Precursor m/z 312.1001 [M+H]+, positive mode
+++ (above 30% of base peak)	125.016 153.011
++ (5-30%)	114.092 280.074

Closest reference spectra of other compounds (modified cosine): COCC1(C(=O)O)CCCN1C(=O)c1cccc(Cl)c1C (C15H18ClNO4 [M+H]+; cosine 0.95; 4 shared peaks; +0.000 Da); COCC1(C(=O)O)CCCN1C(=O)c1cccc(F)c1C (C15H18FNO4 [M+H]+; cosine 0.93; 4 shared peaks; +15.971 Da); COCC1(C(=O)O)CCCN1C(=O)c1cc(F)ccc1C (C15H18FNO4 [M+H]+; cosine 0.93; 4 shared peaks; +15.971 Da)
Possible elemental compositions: C15H18ClNO4 (+1.2 ppm), C15H19Cl2N3 (-8.9 ppm), C18H14FNO3 (-9.5 ppm); 51 CHNOPSFCl formulas within 10 ppm
Empirical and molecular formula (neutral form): C15H18ClNO4
Interpreted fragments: 280.074 C14H15ClNO3+; 153.011 C8H6ClO+; 125.016 C7H6Cl+
Which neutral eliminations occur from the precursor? CH4O (methanol) to 280.074
State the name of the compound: 1-(5-chloro-2-methylbenzoyl)-2-(methoxymethyl)pyrrolidine-2-carboxylic acid
Enter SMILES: COCC1(C(=O)O)CCCN1C(=O)c1cc(Cl)ccc1C
Instrument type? Bruker timsTOF Pro 2
Energy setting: 40 eV
Collision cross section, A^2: 165.6
